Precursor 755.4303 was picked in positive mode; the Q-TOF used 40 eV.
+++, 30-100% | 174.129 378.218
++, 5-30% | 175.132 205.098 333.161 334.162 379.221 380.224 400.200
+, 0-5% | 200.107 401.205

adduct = [2M+H]+
neutral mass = 377.2103
formula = C23H27N3O2
fragments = 378.218 C23H28N3O2+; 333.161 C21H21N2O2+; 205.098 C11H13N2O2+; 174.129 C12H16N+
smiles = CCNC(=O)c1cccc(CNC(=O)c2cn(CC(C)C)c3ccccc23)c1
name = N-{[3-(ethylcarbamoyl)phenyl]methyl}-1-(2-methylpropyl)-1H-indole-3-carboxamide
